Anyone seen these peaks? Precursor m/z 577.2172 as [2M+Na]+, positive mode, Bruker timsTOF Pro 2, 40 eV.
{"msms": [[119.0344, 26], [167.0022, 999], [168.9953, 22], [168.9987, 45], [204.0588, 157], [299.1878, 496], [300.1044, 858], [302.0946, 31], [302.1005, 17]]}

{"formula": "C15H19NO2S", "smiles": "Cc1cc(CS(=O)Cc2ccc(C(C)C)cc2)no1", "name": "5-methyl-3-({[4-(propan-2-yl)phenyl]methanesulfinyl}methyl)-1,2-oxazole"}
